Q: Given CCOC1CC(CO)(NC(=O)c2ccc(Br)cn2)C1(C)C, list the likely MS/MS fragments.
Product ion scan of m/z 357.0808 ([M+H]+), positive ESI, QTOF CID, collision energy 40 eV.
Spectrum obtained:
strong (>30%): 155.9453 183.9399
medium (5-30%): 110.0970 93.0704 111.0808 173.9560 91.0552 95.0741
